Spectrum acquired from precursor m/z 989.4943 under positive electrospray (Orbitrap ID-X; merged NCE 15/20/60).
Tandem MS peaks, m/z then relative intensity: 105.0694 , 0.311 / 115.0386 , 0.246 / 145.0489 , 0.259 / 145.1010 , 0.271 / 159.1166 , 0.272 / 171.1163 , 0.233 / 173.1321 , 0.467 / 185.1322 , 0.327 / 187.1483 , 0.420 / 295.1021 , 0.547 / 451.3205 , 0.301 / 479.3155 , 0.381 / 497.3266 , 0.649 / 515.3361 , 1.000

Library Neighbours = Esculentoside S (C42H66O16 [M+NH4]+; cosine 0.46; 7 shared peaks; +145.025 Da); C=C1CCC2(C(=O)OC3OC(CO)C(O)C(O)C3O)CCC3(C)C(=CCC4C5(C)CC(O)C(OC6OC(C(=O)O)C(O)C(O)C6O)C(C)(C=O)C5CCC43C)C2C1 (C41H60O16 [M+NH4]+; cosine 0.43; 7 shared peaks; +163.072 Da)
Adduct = [M+H]+
Formula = C48H76O21
Fragments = 295.1021 C11H19O9+; 145.0489 C6H9O4+; 115.0386 C5H7O3+
Class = Lipids and lipid-like molecules > Prenol lipids
Np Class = Terpenoids > Triterpenoids > Oleanane triterpenoids
Smiles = COC(=O)C1(C)CCC2(C(=O)OC3OC(CO)C(O)C(O)C3O)CCC3(C)C(=CCC4C5(C)CC(O)C(OC6OCC(OC7OC(CO)C(O)C(O)C7O)C(O)C6O)C(C)(CO)C5CCC43C)C2C1
Name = Esculentoside H
Main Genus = Phytolacca
